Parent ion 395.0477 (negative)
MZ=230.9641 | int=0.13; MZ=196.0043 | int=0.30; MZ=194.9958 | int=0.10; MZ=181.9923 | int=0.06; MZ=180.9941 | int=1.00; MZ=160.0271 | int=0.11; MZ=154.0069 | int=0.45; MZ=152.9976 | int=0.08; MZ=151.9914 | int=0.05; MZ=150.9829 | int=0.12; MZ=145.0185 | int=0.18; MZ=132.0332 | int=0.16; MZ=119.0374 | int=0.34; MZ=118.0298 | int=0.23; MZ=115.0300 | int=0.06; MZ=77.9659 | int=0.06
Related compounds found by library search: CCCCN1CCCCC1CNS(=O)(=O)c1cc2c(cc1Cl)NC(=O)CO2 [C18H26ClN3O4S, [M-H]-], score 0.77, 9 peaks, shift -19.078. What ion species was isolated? [M-H]-. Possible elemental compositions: C17H17ClN2O5S (+0.8 ppm), C10H8F4N8O5 (-1.0 ppm), C13H13ClN8O3S (+7.6 ppm), C19H11F2N4O2P (-9.6 ppm); 231 CHNOPSFCl formulas within 10 ppm. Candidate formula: C17H17ClN2O5S. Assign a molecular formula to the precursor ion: C17H16ClN2O5S-. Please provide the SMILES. c1c2c(cc(Cl)c1S(=O)(=O)NCc1ccc(C3CC3C)o1)NC(=O)CO2. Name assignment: 6-chloro-N-{[5-(2-methylcyclopropyl)furan-2-yl]methyl}-3-oxo-3,4-dihydro-2H-1,4-benzoxazine-7-sulfonamide. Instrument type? Bruker timsTOF Pro 2. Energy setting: 60 eV. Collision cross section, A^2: 182.6.
